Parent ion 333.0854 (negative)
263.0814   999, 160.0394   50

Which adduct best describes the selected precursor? [M-H]-
Best-fit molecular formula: C17H13F3N2O2
Detected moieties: amide, alcohol, nitrile, benzene ring, trifluoromethyl
Translate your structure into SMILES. N#Cc1cccc(C(=O)NCC(O)(c2ccccc2)C(F)(F)F)c1
MS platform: Orbitrap ID-X
Energy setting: NCE 20
